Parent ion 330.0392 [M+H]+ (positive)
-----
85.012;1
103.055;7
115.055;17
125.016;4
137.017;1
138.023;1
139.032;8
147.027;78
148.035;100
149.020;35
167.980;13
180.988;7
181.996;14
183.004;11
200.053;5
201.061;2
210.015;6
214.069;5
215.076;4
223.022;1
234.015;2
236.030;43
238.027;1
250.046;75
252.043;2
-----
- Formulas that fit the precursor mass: C7H13ClF4N3O3P (0.0 ppm), C9H11ClF3N5OS (-1.7 ppm), C14H16ClNO2S2 (+2.5 ppm), C8H10ClF2N5O5 (-5.9 ppm), C11H11F4NO4S (-7.8 ppm); 97 CHNOPSFCl formulas within 10 ppm
- Molecular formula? C14H16ClNO2S2
- Assign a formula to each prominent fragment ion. 250.046 C13H13ClNS+; 236.030 C12H11ClNS+; 214.069 C13H12NS+; 210.015 C10H9ClNS+; 200.053 C12H10NS+
- Anyone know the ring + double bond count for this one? 7
- Predicted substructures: sulfone, benzene ring, thiazole, aryl chloride
- Give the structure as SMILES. Cc1sc(C(C)(C)S(C)(=O)=O)nc1-c1ccc(Cl)cc1
- Instrument: Bruker timsTOF Pro 2
- Collision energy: 60 eV
- Collision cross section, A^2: 173.5
